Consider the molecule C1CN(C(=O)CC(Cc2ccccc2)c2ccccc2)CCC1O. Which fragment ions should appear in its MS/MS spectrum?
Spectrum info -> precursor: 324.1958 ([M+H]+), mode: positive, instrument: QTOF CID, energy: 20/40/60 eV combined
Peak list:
mass = 324.197 | height = 100 / mass = 181.102 | height = 68 / mass = 102.092 | height = 41 / mass = 166.078 | height = 36 / mass = 103.055 | height = 27 / mass = 165.071 | height = 26 / mass = 84.081 | height = 16 / mass = 223.113 | height = 15 / mass = 179.086 | height = 10 / mass = 117.070 | height = 6 / mass = 91.055 | height = 5 / mass = 77.039 | height = 4 / mass = 178.079 | height = 4 / mass = 145.066 | height = 4 / mass = 153.071 | height = 4 / mass = 141.071 | height = 3
